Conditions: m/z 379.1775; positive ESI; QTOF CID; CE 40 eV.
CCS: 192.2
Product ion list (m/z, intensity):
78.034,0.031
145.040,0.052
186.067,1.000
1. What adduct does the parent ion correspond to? [M+H]+
2. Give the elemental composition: C21H22N4O3
3. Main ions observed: 186.067 C10H8N3O+, 78.034 C5H4N+
4. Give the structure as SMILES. CCOC(=O)C(Cc1ccccc1)NC(=O)c1cnn(-c2ccccn2)c1C
5. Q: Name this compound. ethyl 2-{[5-methyl-1-(pyridin-2-yl)-1H-pyrazol-4-yl]formamido}-3-phenylpropanoate
